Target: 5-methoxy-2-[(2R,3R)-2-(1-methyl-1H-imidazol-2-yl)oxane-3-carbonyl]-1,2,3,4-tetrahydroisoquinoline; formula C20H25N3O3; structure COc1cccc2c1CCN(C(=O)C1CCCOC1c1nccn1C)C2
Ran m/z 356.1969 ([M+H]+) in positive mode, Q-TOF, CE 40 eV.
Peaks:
109.0402:0.07 <C5H5N2O+> | 111.0445:0.07 <C6H7O2+>
121.0770:0.04 <C7H9N2+> | 147.0879:0.12
149.1076:0.04 <C9H13N2+> | 165.0666:0.07 <C8H9N2O2+>
165.1034:0.04 <C9H13N2O+> | 172.0763:0.05 <C11H10NO+>
175.0642:0.08 <C10H9NO2+> | 175.0876:0.07 <C10H11N2O+>
190.0868:0.19 <C11H12NO2+> | 193.0980:1.00 <C10H13N2O2+>
Ion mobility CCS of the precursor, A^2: 183.2
